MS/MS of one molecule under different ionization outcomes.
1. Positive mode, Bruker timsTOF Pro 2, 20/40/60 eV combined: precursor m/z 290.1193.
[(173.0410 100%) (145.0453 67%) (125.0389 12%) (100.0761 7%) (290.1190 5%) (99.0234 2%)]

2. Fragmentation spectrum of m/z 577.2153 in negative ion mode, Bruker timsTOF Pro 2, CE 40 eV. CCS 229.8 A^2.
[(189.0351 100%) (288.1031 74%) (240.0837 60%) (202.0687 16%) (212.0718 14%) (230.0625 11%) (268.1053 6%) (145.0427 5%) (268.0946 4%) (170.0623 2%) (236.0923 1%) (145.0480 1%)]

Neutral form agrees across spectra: 289.1120 from 290.1193 as [M+H]+; 289.1113 from 577.2153 as [2M-H]-.
1. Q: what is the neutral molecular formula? C16H16FNO3
2. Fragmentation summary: from the [2M-H]- precursor, 230.0625 C13H9FNO2-; 212.0718 C13H10NO2-
3. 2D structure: O=C(c1ccc(F)c2ccccc12)N1CC(O)CC1CO
4. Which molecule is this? (3S,5S)-1-(4-fluoronaphthalene-1-carbonyl)-5-(hydroxymethyl)pyrrolidin-3-ol
